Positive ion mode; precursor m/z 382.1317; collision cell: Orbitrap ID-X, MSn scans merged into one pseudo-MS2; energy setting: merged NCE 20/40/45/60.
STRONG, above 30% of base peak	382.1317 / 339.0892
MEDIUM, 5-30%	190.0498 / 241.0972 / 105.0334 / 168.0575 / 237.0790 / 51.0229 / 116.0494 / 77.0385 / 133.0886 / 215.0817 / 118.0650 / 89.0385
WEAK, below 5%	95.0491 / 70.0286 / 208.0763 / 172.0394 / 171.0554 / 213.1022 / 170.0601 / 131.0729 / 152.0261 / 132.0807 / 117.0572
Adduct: [M+H]+
Formula: C21H20ClN3O2
Fragments: 339.0892 C19H16ClN2O2+; 241.0972 C14H13N2O2+; 168.0575 C9H11ClN+
Smiles: Cc1ccc(Cl)cc1N1CCN(C(=O)c2cc(-c3ccccc3)on2)CC1
